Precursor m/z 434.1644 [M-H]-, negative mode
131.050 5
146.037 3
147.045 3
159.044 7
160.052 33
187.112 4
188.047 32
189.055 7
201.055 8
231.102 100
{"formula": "C22H29NO6S", "class": "Carboxylic acids and derivatives", "smiles": "CCCCc1cc(=O)oc2c(C)c(OC(C)C(=O)NC(CCSC)C(=O)O)ccc12", "name": "EiM07-16990", "instrument": "Orbitrap ID-X, MSn scans merged into one pseudo-MS2", "collision_energy": "stepped or merged NCE 20/30/40/60"}
